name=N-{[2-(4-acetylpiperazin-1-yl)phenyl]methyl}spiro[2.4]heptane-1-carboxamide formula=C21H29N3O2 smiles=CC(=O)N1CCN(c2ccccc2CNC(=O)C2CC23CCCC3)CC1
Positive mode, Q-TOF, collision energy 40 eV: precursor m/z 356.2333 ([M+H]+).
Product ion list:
120.0814 195 C8H10N+
123.0811 251 C8H11O+
146.0973 181 C10H12N+
163.1239 249 C10H15N2+
174.1160 606 C11H14N2+
175.1234 999 C11H15N2+
205.1347 171 C12H17N2O+
217.1346 583 C13H17N2O+
